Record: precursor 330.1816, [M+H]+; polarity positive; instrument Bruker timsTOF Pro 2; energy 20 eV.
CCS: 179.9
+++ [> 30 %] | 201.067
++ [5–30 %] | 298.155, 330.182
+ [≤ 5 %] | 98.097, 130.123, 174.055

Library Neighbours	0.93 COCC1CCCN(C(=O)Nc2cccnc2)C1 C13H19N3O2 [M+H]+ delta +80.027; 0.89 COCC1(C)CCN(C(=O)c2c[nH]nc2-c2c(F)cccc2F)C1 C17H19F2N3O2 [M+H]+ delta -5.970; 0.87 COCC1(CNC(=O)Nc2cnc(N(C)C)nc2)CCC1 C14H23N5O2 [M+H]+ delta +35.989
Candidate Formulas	C18H23N3O3 (+1.2 ppm), C13H23F4N3O2 (+5.1 ppm), C18H23F4N (-7.1 ppm), C14H29ClFNO4 (-7.9 ppm); 36 CHNOPSFCl formulas within 10 ppm
Formula	C18H23N3O3
Neutral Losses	CH4O (methanol) to 298.155
Groups	amide, methoxy, benzene ring, pyrazole
Smiles	COC1CCCN(C(=O)c2ccccc2Oc2cnn(C)c2)CC1
